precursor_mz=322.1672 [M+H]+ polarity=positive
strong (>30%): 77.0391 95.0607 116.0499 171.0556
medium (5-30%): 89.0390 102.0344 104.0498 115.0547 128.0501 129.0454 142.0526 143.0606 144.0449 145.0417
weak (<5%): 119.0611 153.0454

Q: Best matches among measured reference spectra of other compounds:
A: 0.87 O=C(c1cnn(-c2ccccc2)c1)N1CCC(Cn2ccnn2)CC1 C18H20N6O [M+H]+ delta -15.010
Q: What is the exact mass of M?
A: 321.1590
Q: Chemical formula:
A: C18H19N5O
Q: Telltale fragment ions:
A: 77.0391 = phenyl
Q: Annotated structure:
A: Cn1ccnc1CN(C(=O)c1cnn(-c2ccccc2)c1)C1CC1
Q: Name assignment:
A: N-cyclopropyl-N-[(1-methyl-1H-imidazol-2-yl)methyl]-1-phenyl-1H-pyrazole-4-carboxamide
Q: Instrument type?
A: Bruker timsTOF Pro 2
Q: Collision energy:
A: 60 eV
Q: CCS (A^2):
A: 181.1
